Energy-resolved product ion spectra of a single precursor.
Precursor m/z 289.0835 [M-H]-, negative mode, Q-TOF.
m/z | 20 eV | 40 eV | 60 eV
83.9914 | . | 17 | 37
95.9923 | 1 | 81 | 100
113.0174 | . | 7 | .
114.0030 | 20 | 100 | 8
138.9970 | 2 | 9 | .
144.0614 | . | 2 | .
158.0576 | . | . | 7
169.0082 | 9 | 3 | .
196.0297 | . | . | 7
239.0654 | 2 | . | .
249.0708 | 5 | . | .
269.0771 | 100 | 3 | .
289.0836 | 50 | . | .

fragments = 269.0771 C12H14FN2O2S-; 83.9914 C3H2NS-
formula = C12H16F2N2O2S
smiles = c1(CO)csc(CNC(=O)C2CCC(F)(F)CC2)n1
